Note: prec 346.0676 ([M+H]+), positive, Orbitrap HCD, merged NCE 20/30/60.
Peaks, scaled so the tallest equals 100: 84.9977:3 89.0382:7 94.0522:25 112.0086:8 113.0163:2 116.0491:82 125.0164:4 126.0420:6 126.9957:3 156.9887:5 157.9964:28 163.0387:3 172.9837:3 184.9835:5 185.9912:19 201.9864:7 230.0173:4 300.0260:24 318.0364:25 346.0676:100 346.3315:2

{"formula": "C16H15N3O2S2", "smiles": "CCOC(=O)c1cnc(SC)nc1SCc1ccc(C#N)cc1"}
